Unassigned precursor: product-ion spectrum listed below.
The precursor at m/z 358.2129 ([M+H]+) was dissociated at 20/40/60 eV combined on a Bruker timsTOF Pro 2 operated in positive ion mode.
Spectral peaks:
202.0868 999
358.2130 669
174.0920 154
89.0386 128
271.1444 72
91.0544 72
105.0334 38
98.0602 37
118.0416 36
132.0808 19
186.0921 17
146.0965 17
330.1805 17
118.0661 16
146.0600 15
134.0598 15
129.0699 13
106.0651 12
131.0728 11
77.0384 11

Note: [M+H]+ assumed; M = 358.2129 - 1.0073 = 357.2056 Da.
Of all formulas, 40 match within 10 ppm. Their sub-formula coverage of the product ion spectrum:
C13H27N9OS -0.9 ppm, 98%
C20H27N3O3 +1.1 ppm, 100%
C15H28ClN7O +3.5 ppm, 88%
Fragment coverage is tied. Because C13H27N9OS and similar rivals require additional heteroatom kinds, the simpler C20H27N3O3 is chosen (+1.1 ppm; RDBE 9).
Annotated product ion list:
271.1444 C16H19N2O2+, loss of morpholine (C4H9NO)
202.0868 C12H12NO2+, loss of C8H16N2O
174.0920 C11H12NO+, loss of C9H16N2O2
105.0334 C7H5O+, loss of C13H23N3O2; benzoyl
98.0602 C5H8NO+, loss of C15H20N2O2
91.0544 C7H7+, loss of C13H21N3O3; benzyl/tropylium
89.0386 C7H5+, loss of C13H23N3O3
Fragment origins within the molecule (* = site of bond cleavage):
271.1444 *C1CCN(C(=O)c2ccc(CN3CCCC3=O)cc2)C1
202.0868 *C(=O)c1ccc(CN2CCCC2=O)cc1
174.0920 *c1ccc(CN2CCCC2=O)cc1
105.0334 *C(=O)c1ccc(*)cc1
So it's c1cc(CN2CCCC2=O)ccc1C(=O)N1CCC(N2CCOCC2)C1, which fits C20H27N3O3.
A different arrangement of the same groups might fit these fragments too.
